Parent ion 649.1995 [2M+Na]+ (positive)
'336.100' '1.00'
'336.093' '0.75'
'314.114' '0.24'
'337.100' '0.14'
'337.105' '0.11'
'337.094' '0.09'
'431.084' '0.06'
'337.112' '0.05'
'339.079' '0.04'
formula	C16H15N3O4
instrument	Bruker timsTOF Pro 2
collision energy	20 eV
ccs	238.2
